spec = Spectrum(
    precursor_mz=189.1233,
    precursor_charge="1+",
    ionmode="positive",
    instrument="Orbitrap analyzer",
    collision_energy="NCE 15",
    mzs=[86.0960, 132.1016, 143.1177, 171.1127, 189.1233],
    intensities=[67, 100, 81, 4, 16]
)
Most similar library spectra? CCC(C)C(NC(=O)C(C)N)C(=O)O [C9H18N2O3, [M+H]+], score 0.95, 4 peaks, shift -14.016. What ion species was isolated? [M+H]+. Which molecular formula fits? C8H16N2O3. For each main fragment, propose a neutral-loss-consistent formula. 171.1127 C8H15N2O2+, 143.1177 C7H15N2O+, 132.1016 C6H14NO2+, 86.0960 C5H12N+. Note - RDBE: 2. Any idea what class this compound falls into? Organic acids and derivatives / Carboxylic acids and derivatives. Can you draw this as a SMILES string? CC(C)CC(NC(=O)CN)C(=O)O. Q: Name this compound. Glycyl-L-leucine.
